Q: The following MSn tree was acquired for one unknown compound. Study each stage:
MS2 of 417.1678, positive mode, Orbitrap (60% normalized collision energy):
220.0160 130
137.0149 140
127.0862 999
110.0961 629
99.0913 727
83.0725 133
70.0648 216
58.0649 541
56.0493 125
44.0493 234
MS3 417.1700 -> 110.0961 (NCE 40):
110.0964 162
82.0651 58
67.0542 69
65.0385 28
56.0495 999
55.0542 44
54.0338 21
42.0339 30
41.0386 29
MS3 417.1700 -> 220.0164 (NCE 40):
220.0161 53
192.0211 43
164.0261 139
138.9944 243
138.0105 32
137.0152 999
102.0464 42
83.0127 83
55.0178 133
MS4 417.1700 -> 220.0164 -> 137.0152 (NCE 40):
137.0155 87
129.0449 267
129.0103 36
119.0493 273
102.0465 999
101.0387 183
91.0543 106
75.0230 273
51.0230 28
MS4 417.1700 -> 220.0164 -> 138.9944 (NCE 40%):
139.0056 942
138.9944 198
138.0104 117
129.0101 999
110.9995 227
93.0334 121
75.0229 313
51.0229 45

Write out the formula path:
C21H26ClN4O3+ -(C14H14ClN3O3)-> C7H12N+
C21H26ClN4O3+ -(C10H19N3O)-> C11H7ClNO2+
Q: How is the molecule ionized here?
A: [M+H]+
Q: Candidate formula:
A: C21H25ClN4O3
Q: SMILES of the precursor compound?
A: CN1CCC(N2CCC(NC(=O)Cc3coc(-c4ccc(Cl)cc4)n3)CC2)C1=O
